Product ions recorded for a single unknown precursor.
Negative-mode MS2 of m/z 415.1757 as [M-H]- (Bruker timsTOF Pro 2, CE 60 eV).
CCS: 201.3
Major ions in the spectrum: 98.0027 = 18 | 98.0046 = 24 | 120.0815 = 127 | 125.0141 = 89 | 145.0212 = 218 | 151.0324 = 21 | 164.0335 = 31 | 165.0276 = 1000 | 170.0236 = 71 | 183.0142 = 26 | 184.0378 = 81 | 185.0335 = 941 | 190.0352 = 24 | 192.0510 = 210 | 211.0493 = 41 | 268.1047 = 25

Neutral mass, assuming [M-H]-: 415.1757 + 1.0073 = 416.1830 Da.
Elemental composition C22H23F3N4O (+1.4 ppm, RDBE 12), picked from 129 formulas within 10 ppm.
Consistent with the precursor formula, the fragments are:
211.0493 C10H6F3N2-, loss of C12H16N2O
192.0510 C10H6F2N2-, loss of C12H16FN2O
185.0335 C8H4F3N2-, loss of C14H18N2O
184.0378 C9H5F3N-, loss of C13H17N3O
170.0236 C8H3F3N-, loss of C14H19N3O
145.0212 C8H2FN2-, loss of C14H20F2N2O
120.0815 C8H10N-, loss of C14H12F3N3O
Structural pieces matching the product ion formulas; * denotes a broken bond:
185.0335 *N(*)c1ccc(C(F)(F)F)cc1C#N
170.0236 *c1ccc(C(F)(F)F)cc1C#N
120.0815 *Nc1c(C)cccc1C
The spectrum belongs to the C22H23F3N4O compound Cc1cccc(C)c1NC(=O)CN1CCN(c2ccc(C(F)(F)F)cc2C#N)CC1.
Exact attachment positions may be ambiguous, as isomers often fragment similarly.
